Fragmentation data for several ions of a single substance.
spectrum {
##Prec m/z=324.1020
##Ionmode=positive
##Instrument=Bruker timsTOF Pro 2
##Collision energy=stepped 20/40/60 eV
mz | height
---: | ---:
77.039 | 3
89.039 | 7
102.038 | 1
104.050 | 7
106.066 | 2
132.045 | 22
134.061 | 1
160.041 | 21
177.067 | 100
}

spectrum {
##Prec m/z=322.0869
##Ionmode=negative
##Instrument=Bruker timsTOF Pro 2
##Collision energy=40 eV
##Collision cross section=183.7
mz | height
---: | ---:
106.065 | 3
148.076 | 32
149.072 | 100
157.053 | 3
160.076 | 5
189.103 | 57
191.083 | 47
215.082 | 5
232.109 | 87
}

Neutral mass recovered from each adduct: 323.0947 from 324.1020 as [M+H]+, 323.0942 from 322.0869 as [M-H]-.
Give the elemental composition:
C14H17N3O4S
Assign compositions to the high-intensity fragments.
from the [M-H]- precursor, 232.109 C12H14N3O2-, 191.083 C10H11N2O2-, 189.103 C11H13N2O-, 149.072 C8H9N2O-, 148.076 C9H10NO-
Connectivity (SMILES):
NC(=O)NCc1ccc(C(=O)NC2(C(=O)O)CCSC2)cc1
